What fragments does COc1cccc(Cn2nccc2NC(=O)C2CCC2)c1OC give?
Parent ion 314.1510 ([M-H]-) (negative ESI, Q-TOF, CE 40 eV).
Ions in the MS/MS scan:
strong (>30%): 108.021 [C4H2N3O-] 186.067 [C10H8N3O-] 202.062 268.109 [C15H14N3O2-]
medium (5-30%): 82.042 [C3H4N3-] 133.040 [C7H5N2O-] 134.036 [C6H4N3O-] 136.051 [C6H6N3O-] 147.056 [C8H7N2O-] 148.051 [C7H6N3O-] 163.073 164.082 [C8H10N3O-] 176.082 [C9H10N3O-] 184.052 185.059 201.057 240.078 [C13H10N3O2-] 255.065 [C13H9N3O3-] 270.088 [C14H12N3O3-] 286.118 [C15H16N3O3-]
CCS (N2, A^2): 179.5
